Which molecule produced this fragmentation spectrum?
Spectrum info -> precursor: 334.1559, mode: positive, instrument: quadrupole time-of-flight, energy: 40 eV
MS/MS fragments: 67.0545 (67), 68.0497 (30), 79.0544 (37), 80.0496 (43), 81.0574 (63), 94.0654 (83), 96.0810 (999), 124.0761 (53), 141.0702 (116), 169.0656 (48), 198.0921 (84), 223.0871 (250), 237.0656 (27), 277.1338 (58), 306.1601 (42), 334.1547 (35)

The [M+H]+ assignment implies a neutral mass of 334.1559 - 1.0073 = 333.1486 Da.
Only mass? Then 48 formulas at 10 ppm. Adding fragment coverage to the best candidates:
C20H19N3O2 +2.7 ppm, 100%
C10H20FN9OS -2.8 ppm, 94%
C10H17F2N9O2 +3.9 ppm, 100%
C15H20ClN7 +5.3 ppm, 95%
C13H16FN9O +7.3 ppm, 100%
Result: C20H19N3O2 (+2.7 ppm, RDBE 13). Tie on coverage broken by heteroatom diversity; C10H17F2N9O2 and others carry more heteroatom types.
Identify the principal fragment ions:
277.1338 C18H17N2O+, loss of C2H3NO
223.0871 C14H11N2O+, loss of C6H9NO
141.0702 C11H9+, loss of C9H11N3O2
96.0810 C6H10N+, loss of C14H10N2O2
94.0654 C6H8N+, loss of C14H12N2O2
81.0574 C5H7N+, loss of C15H13N2O2
67.0545 C5H7+, loss of C15H13N3O2
Substructures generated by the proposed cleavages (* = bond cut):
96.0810 *C12CCN(CC1)C2
94.0654 *C12CCN(CC1)C2
Best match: 4-[3-(3-phenoxyphenyl)-1,2,4-oxadiazol-5-yl]-1-azabicyclo[2.2.1]heptane (C20H19N3O2), SMILES c1ccc(Oc2cccc(-c3noc(C45CCN(CC4)C5)n3)c2)cc1
